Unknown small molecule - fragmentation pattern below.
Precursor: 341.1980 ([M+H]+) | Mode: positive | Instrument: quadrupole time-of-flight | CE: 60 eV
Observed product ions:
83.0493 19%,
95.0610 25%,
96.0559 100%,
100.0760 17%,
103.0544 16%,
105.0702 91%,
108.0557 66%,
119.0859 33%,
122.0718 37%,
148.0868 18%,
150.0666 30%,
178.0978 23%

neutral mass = 340.1899
formula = C19H24N4O2
rdbe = 10
smiles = Cc1ccccc1CCC(=O)NC1CCOCC1Nc1ccncn1
